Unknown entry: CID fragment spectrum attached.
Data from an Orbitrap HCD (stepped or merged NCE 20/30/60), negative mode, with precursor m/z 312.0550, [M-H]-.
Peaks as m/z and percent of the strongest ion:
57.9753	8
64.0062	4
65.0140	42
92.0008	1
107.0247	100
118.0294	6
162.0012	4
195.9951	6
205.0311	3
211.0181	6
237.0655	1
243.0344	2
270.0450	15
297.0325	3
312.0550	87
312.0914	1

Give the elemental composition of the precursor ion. C14H10N5O2S-. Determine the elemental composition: C14H11N5O2S. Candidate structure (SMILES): COc1ccc(-c2nnc3sc(-c4cnoc4C)nn23)cc1.
